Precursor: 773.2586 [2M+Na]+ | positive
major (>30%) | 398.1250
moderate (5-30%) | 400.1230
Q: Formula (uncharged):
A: C19H22ClN3O3
Q: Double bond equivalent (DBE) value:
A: 10
Q: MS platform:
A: Bruker timsTOF Pro 2
Q: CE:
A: 40 eV
Q: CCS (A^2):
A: 275.1
